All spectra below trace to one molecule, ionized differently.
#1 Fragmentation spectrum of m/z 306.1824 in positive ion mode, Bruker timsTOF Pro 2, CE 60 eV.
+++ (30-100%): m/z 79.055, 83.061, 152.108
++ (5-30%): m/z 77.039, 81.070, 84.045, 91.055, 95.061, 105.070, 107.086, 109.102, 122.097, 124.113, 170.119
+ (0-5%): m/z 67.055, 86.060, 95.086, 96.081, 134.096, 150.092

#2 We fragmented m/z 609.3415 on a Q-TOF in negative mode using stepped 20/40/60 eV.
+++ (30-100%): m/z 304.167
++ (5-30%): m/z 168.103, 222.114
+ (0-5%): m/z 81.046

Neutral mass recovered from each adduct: 305.1751 from 306.1824 as [M+H]+, 305.1744 from 609.3415 as [2M-H]-.
formula	C16H23N3O3
fragments	from the [M+H]+ precursor, 152.108 C9H14NO+; 124.113 C8H14N+; 91.055 C7H7+; 83.061 C4H7N2+; 79.055 C6H7+
smiles	OC(=O)C1CCN(C(=O)CCn2cc(C)cn2)C2CCCC12
